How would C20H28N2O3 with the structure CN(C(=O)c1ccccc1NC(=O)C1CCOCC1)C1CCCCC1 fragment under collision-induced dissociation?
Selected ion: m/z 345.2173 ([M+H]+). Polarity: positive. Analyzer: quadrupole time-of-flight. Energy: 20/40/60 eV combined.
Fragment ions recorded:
- Dominant: 114.1281 [C7H16N+], 232.0972 [C13H14NO3+]
- Intermediate: 83.0492 [C5H7O+], 120.0449 [C7H6NO+], 146.0241 [C8H4NO2+], 186.0919 [C12H12NO+], 188.0709 [C11H10NO2+], 214.0871 [C13H12NO2+]
